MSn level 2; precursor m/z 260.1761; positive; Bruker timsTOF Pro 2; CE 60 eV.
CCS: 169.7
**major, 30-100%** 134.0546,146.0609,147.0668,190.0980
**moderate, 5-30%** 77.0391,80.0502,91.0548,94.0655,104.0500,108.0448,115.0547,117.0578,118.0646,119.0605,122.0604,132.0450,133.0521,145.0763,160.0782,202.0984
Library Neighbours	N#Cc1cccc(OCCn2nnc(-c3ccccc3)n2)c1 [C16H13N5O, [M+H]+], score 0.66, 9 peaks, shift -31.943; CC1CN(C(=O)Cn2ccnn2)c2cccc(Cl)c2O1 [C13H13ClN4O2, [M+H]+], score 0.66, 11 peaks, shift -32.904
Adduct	[M+H]+
Formula	C15H21N3O
Fragments	190.0980 C10H12N3O+; 118.0646 C8H8N+; 94.0655 C6H8N+
Rdbe	7
Smiles	CCCOc1cncc(-c2c(C)nn(CC)c2C)c1
